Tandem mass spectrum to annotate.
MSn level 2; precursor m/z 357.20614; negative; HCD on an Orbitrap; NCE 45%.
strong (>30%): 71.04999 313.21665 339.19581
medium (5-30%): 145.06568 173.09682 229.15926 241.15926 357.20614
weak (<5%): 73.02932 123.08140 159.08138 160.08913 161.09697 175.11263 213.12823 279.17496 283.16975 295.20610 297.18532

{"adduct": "[M-H]-", "formula": "C22H30O4", "class": "Androstane steroids", "smiles": "CC12CCC(=O)C=C1C=CC1C2CCC2(C)C1CCC2(O)CCC(=O)O", "name": "Canrenoic acid"}
